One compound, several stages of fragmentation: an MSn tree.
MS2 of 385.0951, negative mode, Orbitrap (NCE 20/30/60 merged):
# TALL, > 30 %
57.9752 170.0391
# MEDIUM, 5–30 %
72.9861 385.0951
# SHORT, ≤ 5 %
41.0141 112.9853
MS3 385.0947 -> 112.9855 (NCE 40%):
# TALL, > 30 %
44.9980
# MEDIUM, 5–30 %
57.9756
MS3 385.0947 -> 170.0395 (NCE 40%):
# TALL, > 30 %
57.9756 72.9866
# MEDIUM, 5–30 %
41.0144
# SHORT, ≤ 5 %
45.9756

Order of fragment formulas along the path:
C16H16F3N4O2S- -(C10H8F3NO)-> C6H8N3OS-
1. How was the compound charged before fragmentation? [M-H]-
2. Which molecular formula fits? C16H17F3N4O2S
3. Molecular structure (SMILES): CC(NC(=O)Nc1nnc(C2CCCO2)s1)c1cccc(C(F)(F)F)c1
